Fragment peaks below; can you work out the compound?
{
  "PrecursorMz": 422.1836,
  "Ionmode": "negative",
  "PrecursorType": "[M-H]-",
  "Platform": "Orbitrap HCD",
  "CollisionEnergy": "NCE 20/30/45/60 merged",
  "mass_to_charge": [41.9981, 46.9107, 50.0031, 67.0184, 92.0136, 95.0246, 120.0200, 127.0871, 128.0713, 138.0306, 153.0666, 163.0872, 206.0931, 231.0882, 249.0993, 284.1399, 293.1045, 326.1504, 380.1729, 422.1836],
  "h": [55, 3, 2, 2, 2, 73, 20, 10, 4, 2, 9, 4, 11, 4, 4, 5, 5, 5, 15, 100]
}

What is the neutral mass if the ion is [M-H]-? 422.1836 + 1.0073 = 423.1909 Da.
Got 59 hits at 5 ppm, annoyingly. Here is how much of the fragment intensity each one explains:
C22H25N5O4 +0.5 ppm, 99%
C19H26FN5O5 -2.2 ppm, 99%
C17H26ClN9O2 +2.5 ppm, 97%
Parsimony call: C22H25N5O4 (+0.5 ppm, RDBE 13) beats C19H26FN5O5, which covers the fragments equally but needs more heteroatom kinds.
With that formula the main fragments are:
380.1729 C20H22N5O3-, loss of ketene (C2H2O)
326.1504 C18H20N3O3-, loss of C4H4N2O
293.1045 C16H13N4O2-, loss of C6H11NO2
206.0931 C10H12N3O2-, loss of C12H12N2O2
153.0666 C7H9N2O2-, loss of C15H15N3O2
127.0871 C6H11N2O-, loss of C16H13N3O3
120.0200 C5H2N3O-, loss of C17H22N2O3
95.0246 C4H3N2O-, loss of C18H21N3O3
41.9981 CNO-, loss of C21H24N4O3; cyanate
Structural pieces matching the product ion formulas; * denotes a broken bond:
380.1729 *N1CCC(NC(=O)C2CCCCN2C(=O)c2ccc(=O)[nH]n2)c2ccccc21
326.1504 *C(=O)N1CCCCC1C(=O)NC1CCN(C(C)=O)c2ccccc21
206.0931 *C1CCCCN1C(=O)c1ccc(=O)[nH]n1
153.0666 *NC(=O)C1CCCCN1C(*)=O
Note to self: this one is CC(=O)N1CCC(NC(=O)C2CCCCN2C(=O)c2ccc(=O)[nH]n2)c2ccccc21, C22H25N5O4.
